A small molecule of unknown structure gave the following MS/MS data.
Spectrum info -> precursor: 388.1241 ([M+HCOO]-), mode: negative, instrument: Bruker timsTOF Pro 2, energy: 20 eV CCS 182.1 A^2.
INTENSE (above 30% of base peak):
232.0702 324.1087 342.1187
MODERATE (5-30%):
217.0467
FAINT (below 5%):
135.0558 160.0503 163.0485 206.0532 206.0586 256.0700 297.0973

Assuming [M+HCOO]-, what neutral mass results? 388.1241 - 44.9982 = 343.1259 Da.
Even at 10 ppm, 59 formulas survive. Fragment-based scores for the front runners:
C14H16F3N5O2 +0.8 ppm, 100%
C17H18FN5S -2.3 ppm, 100%
C11H17N7O6 +5.4 ppm, 100%
C16H17N5O4 -6.3 ppm, 100%
Explained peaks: C14H16F3N5O2 ties C11H17N7O6. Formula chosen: C14H16F3N5O2 (+0.8 ppm, RDBE 8).
Top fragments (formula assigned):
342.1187 C14H15F3N5O2-, loss of formic acid from the adduct (CH2O2)
324.1087 C14H13F3N5O-, loss of CH4O3
232.0702 C9H9F3N3O-, loss of C6H8N2O3
135.0558 C7H7N2O-, loss of C8H10F3N3O3
Observed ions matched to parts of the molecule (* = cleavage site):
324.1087 *C1CC(NC(=O)c2cn(CC)nc2C(F)(F)F)C1n1cccn1
232.0702 *CC(*)NC(=O)c1cn(CC)nc1C(F)(F)F
135.0558 *C1CC(O)C1n1cccn1
Record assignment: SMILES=FC(F)(F)c1nn(CC)cc1C(=O)NC1CC(O)C1n1cccn1; formula=C14H16F3N5O2
